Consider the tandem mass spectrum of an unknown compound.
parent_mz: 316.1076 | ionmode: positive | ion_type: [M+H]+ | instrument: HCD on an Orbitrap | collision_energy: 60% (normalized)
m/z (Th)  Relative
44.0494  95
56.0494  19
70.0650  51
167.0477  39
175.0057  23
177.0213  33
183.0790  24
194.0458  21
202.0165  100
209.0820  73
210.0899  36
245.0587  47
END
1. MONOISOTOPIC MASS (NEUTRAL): 315.0999
2. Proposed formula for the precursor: C14H15ClN7+
3. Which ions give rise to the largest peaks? 194.0458 C10H4N5+; 70.0650 C4H8N+; 44.0494 C2H6N+
4. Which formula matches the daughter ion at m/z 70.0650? C4H8N+
5. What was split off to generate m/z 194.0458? C4H11ClN2
6. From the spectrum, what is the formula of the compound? C14H14ClN7
7. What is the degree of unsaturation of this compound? 11
8. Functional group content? secondary amine; benzene ring; piperazine; pyrimidine; aryl chloride
9. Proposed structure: Clc1ccc(-n2nnc3c(N4CCNCC4)ncnc32)cc1
